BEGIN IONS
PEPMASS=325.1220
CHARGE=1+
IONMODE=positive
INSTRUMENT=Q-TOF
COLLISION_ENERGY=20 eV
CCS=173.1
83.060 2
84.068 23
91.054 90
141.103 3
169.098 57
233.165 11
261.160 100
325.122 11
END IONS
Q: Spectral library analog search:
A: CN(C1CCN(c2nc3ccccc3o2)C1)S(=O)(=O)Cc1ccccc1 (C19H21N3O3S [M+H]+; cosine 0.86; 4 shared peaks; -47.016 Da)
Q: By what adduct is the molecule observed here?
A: [M+H]+
Q: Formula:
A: C15H20N2O4S
Q: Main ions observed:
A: 169.098 C8H13N2O2+, 141.103 C7H13N2O+, 91.054 C7H7+, 84.068 C4H8N2+
Q: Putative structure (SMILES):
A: O=C1OCCC1N1CCN(S(=O)(=O)Cc2ccccc2)CC1
